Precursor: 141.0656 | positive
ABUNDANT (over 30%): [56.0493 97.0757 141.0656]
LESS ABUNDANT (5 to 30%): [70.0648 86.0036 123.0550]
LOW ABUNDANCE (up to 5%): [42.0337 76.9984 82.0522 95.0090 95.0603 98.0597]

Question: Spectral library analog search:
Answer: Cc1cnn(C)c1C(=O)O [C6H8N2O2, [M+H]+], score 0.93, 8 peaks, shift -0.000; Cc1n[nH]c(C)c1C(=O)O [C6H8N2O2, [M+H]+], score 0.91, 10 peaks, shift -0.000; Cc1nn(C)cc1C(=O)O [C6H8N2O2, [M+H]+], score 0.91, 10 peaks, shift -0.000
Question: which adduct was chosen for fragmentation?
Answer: [M+H]+
Question: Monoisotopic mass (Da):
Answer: 140.0586
Question: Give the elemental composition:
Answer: C6H8N2O2
Question: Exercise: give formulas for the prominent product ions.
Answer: 123.0550 C6H7N2O+, 97.0757 C5H9N2+, 95.0603 C5H7N2+
Question: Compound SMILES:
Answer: Cc1c(C(=O)O)cnn1C
Question: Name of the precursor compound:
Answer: 1,5-Dimethyl-1H-pyrazole-4-carboxylic acid
Question: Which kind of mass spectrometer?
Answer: Orbitrap ID-X
Question: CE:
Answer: NCE 30%
